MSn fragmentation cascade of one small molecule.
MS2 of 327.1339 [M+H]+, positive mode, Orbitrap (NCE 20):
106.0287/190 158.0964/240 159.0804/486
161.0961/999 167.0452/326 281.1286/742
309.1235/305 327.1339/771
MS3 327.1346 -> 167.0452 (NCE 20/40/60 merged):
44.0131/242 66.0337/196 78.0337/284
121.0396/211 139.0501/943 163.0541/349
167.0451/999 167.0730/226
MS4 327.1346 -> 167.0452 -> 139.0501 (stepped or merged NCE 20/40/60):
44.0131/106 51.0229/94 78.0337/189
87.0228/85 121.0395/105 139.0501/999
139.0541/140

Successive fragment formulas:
C18H19N2O4+ -(C11H12O)-> C7H7N2O3+ -(CO)-> C6H7N2O2+
Formula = C18H18N2O4
Smiles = C1(C(NC(=O)c2cc(C(=O)O)ccn2)c2ccc(OC)cc2)CC1
